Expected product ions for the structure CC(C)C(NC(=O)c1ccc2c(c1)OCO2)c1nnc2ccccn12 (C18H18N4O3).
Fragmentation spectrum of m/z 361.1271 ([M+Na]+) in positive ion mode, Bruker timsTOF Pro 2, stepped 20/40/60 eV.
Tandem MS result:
strong (>30%): 361.1271 180.1024 120.0443
medium (5-30%): 138.0552 79.0178
Ion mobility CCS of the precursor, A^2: 191.2
